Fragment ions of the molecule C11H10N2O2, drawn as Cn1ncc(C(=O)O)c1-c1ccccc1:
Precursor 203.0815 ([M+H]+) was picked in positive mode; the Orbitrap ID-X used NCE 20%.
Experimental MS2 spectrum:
m/z (Th)	I(rel) %
118.065	4
132.081	3
159.092	37
185.071	3
203.082	100
